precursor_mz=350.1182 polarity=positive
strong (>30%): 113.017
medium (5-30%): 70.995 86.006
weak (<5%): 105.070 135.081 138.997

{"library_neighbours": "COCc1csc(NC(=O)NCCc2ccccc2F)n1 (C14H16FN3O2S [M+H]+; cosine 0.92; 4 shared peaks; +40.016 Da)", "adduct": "[M+H]+", "formula": "C16H19N3O4S", "precursor_ion": "C16H20N3O4S+", "smiles": "COC(=O)Cc1csc(NC(=O)NCCc2ccc(OC)cc2)n1", "name": "methyl 2-[2-({[2-(4-methoxyphenyl)ethyl]carbamoyl}amino)-1,3-thiazol-4-yl]acetate", "instrument": "Bruker timsTOF Pro 2", "collision_energy": "60 eV", "ccs": "174.3"}
